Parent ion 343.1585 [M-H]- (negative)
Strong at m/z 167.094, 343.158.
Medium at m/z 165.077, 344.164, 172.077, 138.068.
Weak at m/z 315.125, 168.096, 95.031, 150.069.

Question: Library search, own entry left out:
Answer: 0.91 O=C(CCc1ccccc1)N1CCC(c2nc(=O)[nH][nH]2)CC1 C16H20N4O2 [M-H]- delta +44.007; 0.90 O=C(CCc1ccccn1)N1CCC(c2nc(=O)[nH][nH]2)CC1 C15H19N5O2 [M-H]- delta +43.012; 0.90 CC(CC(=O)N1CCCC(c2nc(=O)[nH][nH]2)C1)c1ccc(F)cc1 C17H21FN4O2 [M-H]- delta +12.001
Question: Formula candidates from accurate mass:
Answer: C9H23F2N8O2P (+2.4 ppm), C18H21FN4O2 (+2.7 ppm), C11H18F2N10O (+7.2 ppm), C17H29ClN2OS (-9.1 ppm); 54 CHNOPSFCl formulas within 10 ppm
Question: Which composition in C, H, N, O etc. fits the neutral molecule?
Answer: C18H21FN4O2
Question: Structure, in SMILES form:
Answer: O=C(N1CCCC(c2nc(=O)[nH][nH]2)C1)C1(Cc2ccccc2F)CC1
Question: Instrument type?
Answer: Bruker timsTOF Pro 2
Question: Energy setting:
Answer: 40 eV
Question: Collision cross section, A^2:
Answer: 181.5
